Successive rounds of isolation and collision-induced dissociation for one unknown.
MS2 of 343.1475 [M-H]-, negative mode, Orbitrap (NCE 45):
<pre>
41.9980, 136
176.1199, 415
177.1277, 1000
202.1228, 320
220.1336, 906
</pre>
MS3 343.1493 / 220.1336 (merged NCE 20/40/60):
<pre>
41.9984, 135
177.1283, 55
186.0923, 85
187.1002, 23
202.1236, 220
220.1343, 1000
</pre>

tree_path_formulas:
C19H23N2O2S-, minus C6H5NS gives C13H18NO2-
Q: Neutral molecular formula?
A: C19H24N2O2S
Q: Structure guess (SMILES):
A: Cc1ccsc1C=NNC(=O)c1cc(C(C)C)cc(C(C)C)c1O
Q: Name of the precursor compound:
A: 2-hydroxy-3,5-diisopropyl-N'-[(3-methyl-2-thienyl)methylene]benzohydrazide
